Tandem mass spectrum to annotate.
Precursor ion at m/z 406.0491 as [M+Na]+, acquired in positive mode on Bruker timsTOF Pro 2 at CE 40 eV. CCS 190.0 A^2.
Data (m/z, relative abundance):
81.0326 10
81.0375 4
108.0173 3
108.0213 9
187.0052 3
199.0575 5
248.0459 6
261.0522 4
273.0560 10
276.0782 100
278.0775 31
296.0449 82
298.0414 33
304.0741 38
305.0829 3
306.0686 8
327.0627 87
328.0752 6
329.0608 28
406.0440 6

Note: [M+Na]+ assumed; M = 406.0491 - 22.9892 = 383.0599 Da.
Formula: C17H18ClNO5S, +1.2 ppm, RDBE 9 (one of 169 candidates at 10 ppm).
Formulas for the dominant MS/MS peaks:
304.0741 C16H15ClNO3+, loss of CH3NaO2S
296.0449 C15H12ClNNaO2+, loss of C2H6O3S
276.0782 C15H15ClNO2+, loss of C2H3NaO3S
261.0522 C15H10NaO3+, loss of C2H8ClNO2S
248.0459 C11H12ClNNaO2+, loss of C6H6O3S
187.0052 C7H7O4S+, loss of C10H11ClNNaO
81.0326 C5H5O+, loss of C12H13ClNNaO4S
Spectrum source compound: COc1ccc(Cl)c2c1N(C(=O)c1ccc(CS(C)(=O)=O)o1)CCC2, C17H18ClNO5S.
